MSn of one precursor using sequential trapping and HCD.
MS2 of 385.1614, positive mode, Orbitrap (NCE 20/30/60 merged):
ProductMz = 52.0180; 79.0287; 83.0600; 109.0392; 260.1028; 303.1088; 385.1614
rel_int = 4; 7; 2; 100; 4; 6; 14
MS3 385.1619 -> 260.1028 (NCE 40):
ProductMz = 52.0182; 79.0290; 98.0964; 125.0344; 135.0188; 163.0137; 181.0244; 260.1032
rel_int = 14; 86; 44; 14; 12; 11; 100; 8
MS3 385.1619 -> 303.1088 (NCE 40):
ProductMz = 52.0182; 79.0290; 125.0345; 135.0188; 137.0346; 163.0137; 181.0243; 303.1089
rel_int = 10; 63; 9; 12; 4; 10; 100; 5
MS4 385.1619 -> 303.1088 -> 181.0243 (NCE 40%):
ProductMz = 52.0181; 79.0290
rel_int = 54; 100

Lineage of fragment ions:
C18H21N6O4+ -(C5H7N3O)-> C13H14N3O3+
C18H21N6O4+ -(C4H6N2)-> C14H15N4O4+
- Selected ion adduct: [M+H]+
- What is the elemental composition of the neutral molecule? C18H20N6O4
- Proposed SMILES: Cn1cc(C(=O)NCC2CCN(C(=O)c3ncoc3-c3ccon3)CC2)cn1
